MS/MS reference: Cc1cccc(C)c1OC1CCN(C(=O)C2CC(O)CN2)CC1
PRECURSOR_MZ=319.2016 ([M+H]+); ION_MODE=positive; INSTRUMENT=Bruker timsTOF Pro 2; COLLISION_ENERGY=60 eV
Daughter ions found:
mz[86.061]=100[C4H8NO+] mz[84.082]=14[C5H10N+] mz[68.050]=76[C4H6N+]
